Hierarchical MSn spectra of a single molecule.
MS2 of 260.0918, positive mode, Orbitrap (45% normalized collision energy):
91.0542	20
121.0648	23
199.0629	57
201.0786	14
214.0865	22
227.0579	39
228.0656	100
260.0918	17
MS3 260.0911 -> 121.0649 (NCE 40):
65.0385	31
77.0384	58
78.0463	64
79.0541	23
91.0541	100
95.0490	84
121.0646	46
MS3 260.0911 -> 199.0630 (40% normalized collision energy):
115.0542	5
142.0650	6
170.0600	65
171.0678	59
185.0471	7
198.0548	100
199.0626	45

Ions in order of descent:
C14H14NO4+ -(C6H5NO3)-> C8H9O+
C14H14NO4+ -(C2H5O2)-> C12H9NO2+
Which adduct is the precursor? [M+H]+
Elemental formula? C14H13NO4
Suggested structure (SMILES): COc1ccc(C)cc1-n1cc(C(=O)O)ccc1=O
